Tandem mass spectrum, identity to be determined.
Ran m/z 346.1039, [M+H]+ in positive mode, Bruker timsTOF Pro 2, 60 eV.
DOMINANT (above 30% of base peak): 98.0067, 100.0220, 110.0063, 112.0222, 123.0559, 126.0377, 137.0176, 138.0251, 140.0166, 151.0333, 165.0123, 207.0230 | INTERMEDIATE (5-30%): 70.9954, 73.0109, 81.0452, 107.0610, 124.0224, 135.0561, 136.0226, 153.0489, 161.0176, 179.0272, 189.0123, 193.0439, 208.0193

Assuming [M+H]+, what neutral mass results? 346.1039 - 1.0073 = 345.0966 Da.
Elemental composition C14H17F2N3O3S (+2.2 ppm, RDBE 7), picked from 82 formulas within 10 ppm.
Subformula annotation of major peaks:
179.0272 C8H7N2OS+, loss of C6H11F2NO2
138.0251 C6H6N2S+, loss of C8H12F2NO3
110.0063 C5H4NS+, loss of C9H14F2N2O3
100.0220 C4H6NS+, loss of C10H12F2N2O3
The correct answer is N-(4,4-difluoro-1-hydroxybutan-2-yl)-2-(3,5-dimethyl-1,2-oxazol-4-yl)-4-methyl-1,3-thiazole-5-carboxamide, C14H17F2N3O3S, SMILES Cc1nc(-c2c(C)noc2C)sc1C(=O)NC(CO)CC(F)F.
